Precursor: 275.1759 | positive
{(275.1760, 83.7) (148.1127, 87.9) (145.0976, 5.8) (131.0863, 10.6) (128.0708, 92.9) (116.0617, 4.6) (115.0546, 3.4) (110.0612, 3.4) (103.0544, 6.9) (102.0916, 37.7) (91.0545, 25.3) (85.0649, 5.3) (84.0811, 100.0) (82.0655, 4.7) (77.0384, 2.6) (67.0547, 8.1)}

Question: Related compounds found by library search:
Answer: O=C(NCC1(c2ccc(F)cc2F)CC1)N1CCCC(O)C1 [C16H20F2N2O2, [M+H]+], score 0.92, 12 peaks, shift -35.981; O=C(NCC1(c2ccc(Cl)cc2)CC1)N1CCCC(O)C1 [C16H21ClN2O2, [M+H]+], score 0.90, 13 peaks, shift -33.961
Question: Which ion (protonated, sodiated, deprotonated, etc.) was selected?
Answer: [M+H]+
Question: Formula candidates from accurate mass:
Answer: C16H22N2O2 (+1.8 ppm), C13H23FN2O3 (-2.4 ppm), C14H27O3P (-4.2 ppm); 8 CHNOPSFCl formulas within 10 ppm
Question: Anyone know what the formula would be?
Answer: C16H22N2O2
Question: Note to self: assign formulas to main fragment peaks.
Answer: 148.1127 C10H14N+; 128.0708 C6H10NO2+; 102.0916 C5H12NO+; 91.0545 C7H7+; 84.0811 C5H10N+
Question: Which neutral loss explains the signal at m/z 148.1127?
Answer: C6H9NO2
Question: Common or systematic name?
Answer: 3-hydroxy-N-[(1-phenylcyclopropyl)methyl]piperidine-1-carboxamide
Question: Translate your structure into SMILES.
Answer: O=C(NCC1(c2ccccc2)CC1)N1CCCC(O)C1
Question: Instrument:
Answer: Bruker timsTOF Pro 2
Question: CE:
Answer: 20/40/60 eV combined
Question: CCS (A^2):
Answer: 162.1
